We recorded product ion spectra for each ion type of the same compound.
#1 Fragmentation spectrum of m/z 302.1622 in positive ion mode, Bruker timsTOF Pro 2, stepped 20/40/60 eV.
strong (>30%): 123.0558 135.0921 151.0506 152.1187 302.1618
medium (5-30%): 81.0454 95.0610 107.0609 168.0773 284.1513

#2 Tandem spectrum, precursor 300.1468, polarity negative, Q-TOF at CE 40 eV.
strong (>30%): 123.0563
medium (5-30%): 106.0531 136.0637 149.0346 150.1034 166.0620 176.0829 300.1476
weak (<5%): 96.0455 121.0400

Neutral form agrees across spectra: 301.1549 from 302.1622 as [M+H]+; 301.1541 from 300.1468 as [M-H]-.
1. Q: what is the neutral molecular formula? C15H19N5O2
2. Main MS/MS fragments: from the [M+H]+ precursor, 168.0773 C7H10N3O2+, 152.1187 C8H14N3+, 151.0506 C7H7N2O2+, 135.0921 C8H11N2+, 123.0558 C6H7N2O+
3. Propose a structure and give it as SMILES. Cc1nc(C(=O)N2CCCCC2c2cn[nH]c2)c(=O)[nH]c1C
